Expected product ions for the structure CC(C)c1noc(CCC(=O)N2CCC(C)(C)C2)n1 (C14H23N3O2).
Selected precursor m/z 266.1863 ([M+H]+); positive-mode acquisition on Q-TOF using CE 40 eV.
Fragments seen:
Mass | 72.0449 | 82.0294 | 83.0863 | 84.0450 | 98.0973 | 100.0401 | 100.1129 | 125.0356 | 126.0923 | 126.1285 | 154.1237 | 182.1186
Int. | 0.07 | 0.09 | 0.37 | 0.12 | 0.17 | 1.00 | 0.47 | 0.18 | 0.30 | 0.12 | 0.71 | 0.57
label | C3H6NO+ | C4H4NO+ | C6H11+ | C4H6NO+ | C6H12N+ | - | C6H14N+ | C5H5N2O2+ | C7H12NO+ | C8H16N+ | C9H16NO+ | -
Collision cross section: 167.5
